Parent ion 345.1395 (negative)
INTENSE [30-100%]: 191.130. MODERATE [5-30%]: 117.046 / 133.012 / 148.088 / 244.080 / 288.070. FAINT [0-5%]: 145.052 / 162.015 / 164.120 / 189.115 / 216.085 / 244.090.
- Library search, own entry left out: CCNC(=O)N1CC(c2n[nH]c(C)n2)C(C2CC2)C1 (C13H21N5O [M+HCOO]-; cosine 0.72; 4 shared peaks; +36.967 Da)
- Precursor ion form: [M-H]-
- Chemical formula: C17H22N4O2S
- SMILES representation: Cc1n[nH]c(C2CN(S(=O)(=O)Cc3ccccc3)CC2C2CC2)n1
- Name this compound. 5-[(3S,4S)-4-cyclopropyl-1-phenylmethanesulfonylpyrrolidin-3-yl]-3-methyl-1H-1,2,4-triazole
- Instrument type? Bruker timsTOF Pro 2
- Energy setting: 40 eV
- Collision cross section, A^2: 188.6
